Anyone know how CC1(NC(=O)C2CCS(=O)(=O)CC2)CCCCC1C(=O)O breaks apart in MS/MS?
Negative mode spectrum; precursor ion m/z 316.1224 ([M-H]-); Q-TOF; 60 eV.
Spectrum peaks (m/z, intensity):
63.962:22 64.969:8 84.044:3 95.049:3 108.044:32 112.076:50 156.103:100 176.039:5
